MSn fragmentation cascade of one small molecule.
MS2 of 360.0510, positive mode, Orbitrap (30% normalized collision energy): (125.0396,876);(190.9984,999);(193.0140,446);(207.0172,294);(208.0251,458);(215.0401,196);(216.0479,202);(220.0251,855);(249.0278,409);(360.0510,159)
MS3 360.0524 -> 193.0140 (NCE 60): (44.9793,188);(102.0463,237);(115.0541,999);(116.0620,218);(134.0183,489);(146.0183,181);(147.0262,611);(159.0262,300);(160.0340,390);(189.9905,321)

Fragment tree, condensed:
C18H15FNO2S2+ -(C8H6FNO2)-> C10H9S2+
Question: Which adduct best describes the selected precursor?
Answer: [M+H-H2O]+
Question: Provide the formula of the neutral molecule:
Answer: C18H16FNO3S2
Question: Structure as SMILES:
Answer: O=C(COc1ccccc1F)NCC(O)c1ccc(-c2cccs2)s1
